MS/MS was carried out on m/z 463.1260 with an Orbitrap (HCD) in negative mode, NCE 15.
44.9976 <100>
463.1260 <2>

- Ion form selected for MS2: [M+HCOO]-
- Candidate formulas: C14H26Cl2F2N6S (-1.6 ppm), C23H22N4S2 (-1.9 ppm), C17H21F3N4O3S (-2.0 ppm); 108 CHNOPSFCl formulas within 5 ppm
- Formula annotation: C17H21F3N4O3S
- Give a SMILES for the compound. Cn1c(C2CCN(S(C)(=O)=O)CC2)nn(Cc2cccc(C(F)(F)F)c2)c1=O
